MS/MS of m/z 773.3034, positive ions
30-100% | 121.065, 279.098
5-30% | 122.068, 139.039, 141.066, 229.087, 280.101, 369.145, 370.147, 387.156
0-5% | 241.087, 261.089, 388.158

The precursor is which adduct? [2M+H]+. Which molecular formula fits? C20H22N2O6. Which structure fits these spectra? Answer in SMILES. COc1ccc(CN2CC(C(=O)NCc3cc(C(=O)O)c(C)o3)CC2=O)cc1. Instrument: Bruker timsTOF Pro 2. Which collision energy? 40 eV. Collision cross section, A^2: 264.8.
